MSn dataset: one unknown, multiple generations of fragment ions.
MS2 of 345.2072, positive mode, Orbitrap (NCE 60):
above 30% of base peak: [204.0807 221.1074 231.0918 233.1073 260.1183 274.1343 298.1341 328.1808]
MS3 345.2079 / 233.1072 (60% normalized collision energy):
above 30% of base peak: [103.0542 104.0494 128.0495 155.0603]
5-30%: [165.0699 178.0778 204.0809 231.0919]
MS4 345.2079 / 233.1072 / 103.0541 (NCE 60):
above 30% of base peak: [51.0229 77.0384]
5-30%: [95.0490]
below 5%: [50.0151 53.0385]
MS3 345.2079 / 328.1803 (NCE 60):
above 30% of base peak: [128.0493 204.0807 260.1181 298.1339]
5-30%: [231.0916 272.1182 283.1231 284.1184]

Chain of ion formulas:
C22H25N4+, minus C6H12N2 gives C16H13N2+
C22H25N4+, minus H3N gives C22H22N3+
{"adduct": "[M+H]+", "formula": "C22H24N4", "smiles": "C(N)C1CCN(c2cnc(-c3ccccc3)c(-c3ccccc3)n2)CC1", "name": "1-(5,6-DIPHENYL-2-PYRAZINYL)-4-PIPERIDINEMETHANAMINE"}
